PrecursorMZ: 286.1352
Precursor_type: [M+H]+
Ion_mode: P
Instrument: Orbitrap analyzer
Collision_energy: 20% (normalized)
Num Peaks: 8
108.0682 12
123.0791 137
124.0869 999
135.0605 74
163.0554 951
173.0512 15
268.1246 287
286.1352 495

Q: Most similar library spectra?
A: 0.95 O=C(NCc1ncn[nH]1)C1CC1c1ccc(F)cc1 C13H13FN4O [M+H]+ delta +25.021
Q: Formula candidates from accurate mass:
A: C8H18ClF2N7 (-0.4 ppm), C16H16FN3O (+0.6 ppm), C9H24N3O3PS (+1.1 ppm); 9 CHNOPSFCl formulas within 5 ppm
Q: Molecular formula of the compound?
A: C16H16FN3O
Q: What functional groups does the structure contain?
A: amide; benzene ring; pyrimidine; aryl fluoride
Q: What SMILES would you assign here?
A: Cc1cc(CNC(=O)C2CC2c2ccc(F)cc2)ncn1
